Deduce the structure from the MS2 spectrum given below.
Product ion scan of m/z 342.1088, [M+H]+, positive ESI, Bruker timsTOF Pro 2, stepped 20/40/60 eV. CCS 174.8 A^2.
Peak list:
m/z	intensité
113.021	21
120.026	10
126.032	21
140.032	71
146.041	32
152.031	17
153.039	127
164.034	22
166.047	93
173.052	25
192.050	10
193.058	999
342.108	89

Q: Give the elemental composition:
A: C15H17F2N3O2S
Q: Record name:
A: 3-({[1-(2,4-difluorophenyl)-1H-pyrazol-3-yl]methyl}(methyl)amino)-1lambda6-thiolane-1,1-dione
Q: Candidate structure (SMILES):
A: CN(Cc1ccn(-c2ccc(F)cc2F)n1)C1CCS(=O)(=O)C1
